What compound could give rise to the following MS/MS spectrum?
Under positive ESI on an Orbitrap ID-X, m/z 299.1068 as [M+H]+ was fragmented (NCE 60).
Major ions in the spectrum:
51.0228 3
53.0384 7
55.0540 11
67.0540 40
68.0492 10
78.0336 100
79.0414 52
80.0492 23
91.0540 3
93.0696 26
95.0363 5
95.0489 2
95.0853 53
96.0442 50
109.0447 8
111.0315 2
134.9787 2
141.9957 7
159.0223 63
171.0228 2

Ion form [M+H]+; neutral M computed as 299.1068 - 1.0073 = 298.0995.
Searched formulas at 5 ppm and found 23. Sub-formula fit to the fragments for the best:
C12H16FN4O2P +0.1 ppm, 85%
C11H12F2N6O2 +1.8 ppm, 98%
C8H13F3N6O3 -2.0 ppm, 84%
C13H18N2O4S +2.7 ppm, 98%
Equally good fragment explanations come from C13H18N2O4S and C11H12F2N6O2. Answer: C13H18N2O4S, with +2.7 ppm error and RDBE 6.
Annotated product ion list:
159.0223 C5H7N2O2S+, loss of C8H12O2
95.0853 C7H11+, loss of C6H8N2O4S
93.0696 C7H9+, loss of C6H10N2O4S
80.0492 C5H6N+, loss of C8H13NO4S
79.0414 C5H5N+, loss of C8H14NO4S
78.0336 C5H4N+, loss of C8H15NO4S
67.0540 C5H7+, loss of C8H12N2O4S
Substructures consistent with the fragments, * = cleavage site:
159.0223 *NS(=O)(=O)c1cccnc1
95.0853 *CC1CCC(*)CC1
93.0696 *CC1CCC(*)CC1
80.0492 *c1cccnc1
Verdict: (1r,4r)-4-[(pyridine-3-sulfonamido)methyl]cyclohexane-1-carboxylic acid, formula C13H18N2O4S, SMILES n1cccc(S(=O)(=O)NCC2CCC(C(=O)O)CC2)c1.
